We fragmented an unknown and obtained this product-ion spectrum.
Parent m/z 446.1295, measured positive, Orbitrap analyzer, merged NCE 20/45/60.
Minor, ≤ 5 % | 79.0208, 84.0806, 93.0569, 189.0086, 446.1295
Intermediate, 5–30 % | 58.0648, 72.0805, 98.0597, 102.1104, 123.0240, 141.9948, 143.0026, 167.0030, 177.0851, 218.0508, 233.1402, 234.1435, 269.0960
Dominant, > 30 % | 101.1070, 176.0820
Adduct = [M+Na]+
Precursor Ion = C23H22FN3NaO2S+
Formula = C23H22FN3O2S
Smiles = O=C(c1ccc(F)cc1)N1CCCN(C(=O)c2csc(Cc3ccccc3)n2)CC1
